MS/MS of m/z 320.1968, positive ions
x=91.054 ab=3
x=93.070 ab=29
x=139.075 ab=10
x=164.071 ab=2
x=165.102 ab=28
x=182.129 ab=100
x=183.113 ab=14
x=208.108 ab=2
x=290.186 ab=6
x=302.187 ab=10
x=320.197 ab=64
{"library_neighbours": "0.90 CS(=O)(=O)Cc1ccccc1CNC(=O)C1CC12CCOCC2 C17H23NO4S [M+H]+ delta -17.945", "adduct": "[M+H]+", "candidate_formulas": "C17H25N3O3 (-0.2 ppm), C10H25N9OS (-2.4 ppm), C12H26ClN7O (+2.5 ppm), C11H26N7O2P (+3.0 ppm); 8 CHNOPSFCl formulas within 5 ppm", "formula": "C17H25N3O3", "rdbe": "7", "smiles": "CCc1n[nH]c(=O)c(CNC(=O)C2CC23CCOCC3)c1CC", "instrument": "Orbitrap ID-X", "collision_energy": "20% (normalized)"}
